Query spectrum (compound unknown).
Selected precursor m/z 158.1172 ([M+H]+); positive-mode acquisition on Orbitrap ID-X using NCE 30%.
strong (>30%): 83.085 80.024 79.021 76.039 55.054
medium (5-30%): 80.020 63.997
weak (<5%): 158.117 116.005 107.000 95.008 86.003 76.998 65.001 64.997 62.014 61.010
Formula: C8H15NO2
Name: N-cyclohexylglycine
Smiles: O=C(O)CNC1CCCCC1
